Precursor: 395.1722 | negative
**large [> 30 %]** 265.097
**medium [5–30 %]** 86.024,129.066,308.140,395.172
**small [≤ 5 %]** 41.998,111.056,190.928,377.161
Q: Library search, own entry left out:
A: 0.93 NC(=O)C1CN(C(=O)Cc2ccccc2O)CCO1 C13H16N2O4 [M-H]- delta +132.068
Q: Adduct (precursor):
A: [M-H]-
Q: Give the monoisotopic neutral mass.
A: 396.1798
Q: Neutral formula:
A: C21H24N4O4
Q: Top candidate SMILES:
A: Cc1ccc(C(=O)Nc2cccc(CNC(=O)N3CCOC(C(N)=O)C3)c2)cc1
Q: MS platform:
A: Orbitrap ID-X
Q: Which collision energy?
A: NCE 20%
